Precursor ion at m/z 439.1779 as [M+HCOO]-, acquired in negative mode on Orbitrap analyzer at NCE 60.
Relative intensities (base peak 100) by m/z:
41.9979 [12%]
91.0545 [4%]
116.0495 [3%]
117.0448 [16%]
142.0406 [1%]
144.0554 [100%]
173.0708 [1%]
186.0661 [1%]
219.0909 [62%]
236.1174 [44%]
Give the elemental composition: C25H22N4O
Contained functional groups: amide; benzene ring; indole; imidazole
Which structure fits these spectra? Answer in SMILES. O=C(Cn1ccc2ccccc21)NC(Cc1ccccc1)c1nc2ccccc2[nH]1
